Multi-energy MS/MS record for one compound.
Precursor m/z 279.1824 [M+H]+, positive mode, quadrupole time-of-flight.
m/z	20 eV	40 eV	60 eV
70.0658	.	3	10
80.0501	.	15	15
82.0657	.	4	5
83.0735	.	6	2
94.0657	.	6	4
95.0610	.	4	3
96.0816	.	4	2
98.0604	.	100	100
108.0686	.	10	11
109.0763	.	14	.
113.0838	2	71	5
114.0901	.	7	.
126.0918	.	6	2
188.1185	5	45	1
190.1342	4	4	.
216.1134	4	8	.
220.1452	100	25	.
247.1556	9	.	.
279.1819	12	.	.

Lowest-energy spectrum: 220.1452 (C12H18N3O+) on top. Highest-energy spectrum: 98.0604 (C5H8NO+) on top.
- Annotate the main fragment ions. 220.1452 C12H18N3O+; 188.1185 C11H14N3+; 109.0763 C6H9N2+; 108.0686 C6H8N2+; 98.0604 C5H8NO+; 80.0501 C5H6N+; 70.0658 C4H8N+
- Formula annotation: C14H22N4O2
- Suggested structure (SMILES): CNC(=O)C1(COC)CCCN1Cc1cc(C)ncn1
- Identify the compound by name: 2-(methoxymethyl)-N-methyl-1-[(6-methylpyrimidin-4-yl)methyl]pyrrolidine-2-carboxamide
